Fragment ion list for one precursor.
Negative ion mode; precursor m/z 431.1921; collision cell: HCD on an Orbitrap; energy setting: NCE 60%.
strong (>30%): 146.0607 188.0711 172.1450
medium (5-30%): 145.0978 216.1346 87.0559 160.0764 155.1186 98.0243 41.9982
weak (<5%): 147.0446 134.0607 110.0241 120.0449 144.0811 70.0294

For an [M-H]- ion, the uncharged species has mass 431.1921 + 1.0073 = 432.1994 Da.
Neutral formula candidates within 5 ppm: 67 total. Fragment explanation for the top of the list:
C14H25FN10O5 +0.1 ppm, 100%
C15H29N8O5P -1.1 ppm, 100%
C16H29ClN8O4 -1.5 ppm, 100%
C17H24N10O4 +2.7 ppm, 100%
C21H28N4O6 -3.5 ppm, 100%
Tie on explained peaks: C21H28N4O6 vs C17H24N10O4. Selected C21H28N4O6 at -3.5 ppm, RDBE 10.
Fragments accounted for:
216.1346 C9H18N3O3-, loss of C12H9NO3
188.0711 C11H10NO2-, loss of C10H17N3O4
172.1450 C8H18N3O-, loss of C13H9NO5
160.0764 C10H10NO-, loss of C11H17N3O5
146.0607 C9H8NO-, loss of C12H19N3O5
145.0978 C6H13N2O2-, loss of C15H14N2O4
87.0559 C3H7N2O-, loss of C18H20N2O5
Portions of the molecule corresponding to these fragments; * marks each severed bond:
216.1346 *NCCCCC(NC(=O)C(C)N)C(=O)O
188.0711 *Cc1c(C)c2ccc(N)cc2oc1=O
172.1450 *NCCCCC(*)NC(=O)C(C)N
145.0978 *NCCCCC(N*)C(=O)O
Verdict: D-Ala-Lys-AMCA, formula C21H28N4O6, SMILES Cc1c(CC(=O)NCCCCC(NC(=O)C(C)N)C(=O)O)c(=O)oc2cc(N)ccc12.
